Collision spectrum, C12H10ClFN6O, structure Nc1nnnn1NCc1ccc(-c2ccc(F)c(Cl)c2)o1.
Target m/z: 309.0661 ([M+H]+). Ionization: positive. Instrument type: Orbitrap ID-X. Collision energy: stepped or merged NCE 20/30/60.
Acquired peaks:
<mzs>146.052 156.985 156.997 163.055 167.006 173.051 209.016 224.027</mzs>
<intensities>63.2 13.4 2.1 2.3 5.7 4.1 100.0 4.4</intensities>
<assignment>"C10H7F+" "" "" "C10H8FO+" "C9H5ClF+" "" "C11H7ClFO+" "C11H8ClFNO+"</assignment>
